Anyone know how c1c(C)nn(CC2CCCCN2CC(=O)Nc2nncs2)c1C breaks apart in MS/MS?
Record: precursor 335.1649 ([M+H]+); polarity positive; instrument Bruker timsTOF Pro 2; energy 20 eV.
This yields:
>30%: [206.166 [C12H20N3+] 239.097 [C10H15N4OS+] 335.166 [C15H23N6OS+]]
5-30%: [110.097 [C7H12N+] 138.092 [C8H12NO+]]
<5%: [211.101 [C9H15N4S+] 234.162 [C13H20N3O+] 241.094]
Collision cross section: 177.9
